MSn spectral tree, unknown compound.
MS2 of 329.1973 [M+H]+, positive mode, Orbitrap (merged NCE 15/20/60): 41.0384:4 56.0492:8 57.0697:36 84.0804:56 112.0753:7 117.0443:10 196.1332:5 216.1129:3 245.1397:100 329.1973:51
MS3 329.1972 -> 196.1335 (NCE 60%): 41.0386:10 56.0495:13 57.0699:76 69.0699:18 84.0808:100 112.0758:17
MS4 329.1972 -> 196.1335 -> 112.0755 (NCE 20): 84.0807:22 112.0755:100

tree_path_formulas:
C18H25N4O2+ -(C7H7N3)-> C11H18NO2+ -(C5H8O)-> C6H10NO+
formula: C18H24N4O2
smiles: CCC(C)C(=O)N1CCCC(C(=O)NCc2ccnc(C#N)c2)C1
